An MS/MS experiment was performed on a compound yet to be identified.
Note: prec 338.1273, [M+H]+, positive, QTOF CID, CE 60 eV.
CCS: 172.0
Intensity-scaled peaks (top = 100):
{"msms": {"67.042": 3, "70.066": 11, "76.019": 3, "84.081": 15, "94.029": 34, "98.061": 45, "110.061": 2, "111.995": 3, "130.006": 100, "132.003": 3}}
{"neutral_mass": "337.1193", "precursor_ion": "C16H21ClN3O3+", "fragments": "130.006 C5H5ClNO+; 98.061 C5H8NO+; 94.029 C5H4NO+; 84.081 C5H10N+; 70.066 C4H8N+; 67.042 C4H5N+", "diagnostic_ions": "84.081 = tetrahydropyridinium (piperidine type)", "formula": "C16H20ClN3O3", "rdbe": "8", "groups": "amide; lactam; pyridine; piperidine; aryl chloride", "smiles": "O=C1CCCC(C(=O)N2CCC(Oc3cncc(Cl)c3)CC2)N1"}
